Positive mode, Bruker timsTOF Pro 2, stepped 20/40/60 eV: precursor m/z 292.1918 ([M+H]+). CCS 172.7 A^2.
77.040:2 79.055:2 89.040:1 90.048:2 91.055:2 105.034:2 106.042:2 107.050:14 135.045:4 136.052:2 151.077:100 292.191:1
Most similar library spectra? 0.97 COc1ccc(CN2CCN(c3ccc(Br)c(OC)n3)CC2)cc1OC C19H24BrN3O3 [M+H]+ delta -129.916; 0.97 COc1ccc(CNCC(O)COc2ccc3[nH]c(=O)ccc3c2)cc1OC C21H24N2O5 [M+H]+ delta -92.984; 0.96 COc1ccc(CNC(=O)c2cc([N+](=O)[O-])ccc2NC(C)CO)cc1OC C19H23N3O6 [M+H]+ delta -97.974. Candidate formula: C17H25NO3. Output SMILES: C12(CCCC1)CN(Cc1ccc(OC)c(OC)c1)CCO2.
